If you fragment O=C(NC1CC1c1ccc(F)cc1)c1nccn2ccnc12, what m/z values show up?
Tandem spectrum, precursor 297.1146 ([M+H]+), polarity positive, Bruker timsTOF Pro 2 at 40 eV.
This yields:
232.0876:100 158.0721:138 135.0605:529[C9H8F+] 133.0443:442[C9H6F+] 120.0569:123 118.0401:999[C6H4N3+] 115.0551:117 109.0456:294[C7H6F+]
CCS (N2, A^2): 168.2
